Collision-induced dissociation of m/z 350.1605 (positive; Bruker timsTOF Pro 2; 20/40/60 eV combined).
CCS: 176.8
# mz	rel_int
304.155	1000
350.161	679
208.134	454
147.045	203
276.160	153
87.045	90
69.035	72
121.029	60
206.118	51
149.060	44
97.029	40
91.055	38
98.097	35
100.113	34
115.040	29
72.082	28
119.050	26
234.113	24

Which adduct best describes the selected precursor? [M+H]+. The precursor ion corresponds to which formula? C18H24NO6+. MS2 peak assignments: 304.155 C17H22NO4+; 276.160 C16H22NO3+; 208.134 C12H18NO2+; 206.118 C12H16NO2+; 147.045 C9H7O2+; 121.029 C7H5O2+; 87.045 C4H7O2+; 69.035 C4H5O+. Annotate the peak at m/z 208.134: C12H18NO2+. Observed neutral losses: CH2O2 (formic acid (or H2O + CO)) to 304.155. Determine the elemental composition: C18H23NO6. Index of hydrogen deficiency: 8. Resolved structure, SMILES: CCCN(CC1COc2ccccc2O1)C(=O)C1CCC(C(=O)O)O1.
